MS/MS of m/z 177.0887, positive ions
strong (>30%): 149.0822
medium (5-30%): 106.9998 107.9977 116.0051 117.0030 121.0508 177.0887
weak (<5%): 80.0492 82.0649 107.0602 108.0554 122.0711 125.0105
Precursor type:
[M+H]+
What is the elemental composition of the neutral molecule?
C7H8N6
Which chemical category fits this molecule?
Azoles / Tetrazoles
Elucidated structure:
C1Cc2[nH]nc(-c3nn[nH]n3)c2C1
MS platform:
Orbitrap ID-X
CE:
NCE 20%
